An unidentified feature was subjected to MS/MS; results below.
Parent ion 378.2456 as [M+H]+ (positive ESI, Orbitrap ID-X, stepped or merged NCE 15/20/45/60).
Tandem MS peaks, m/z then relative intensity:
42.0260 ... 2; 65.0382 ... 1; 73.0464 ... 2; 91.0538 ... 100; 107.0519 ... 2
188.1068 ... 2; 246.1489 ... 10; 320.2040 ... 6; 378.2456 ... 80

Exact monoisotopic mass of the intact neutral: 377.2386
Precursor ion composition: C21H36NO3Si+
Assignment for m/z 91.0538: C7H7+
Neutral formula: C21H35NO3Si
How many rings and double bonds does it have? 6
Q: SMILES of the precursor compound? CC1(C)OC2CN(Cc3ccccc3)C(CO[Si](C)(C)C(C)(C)C)C2O1
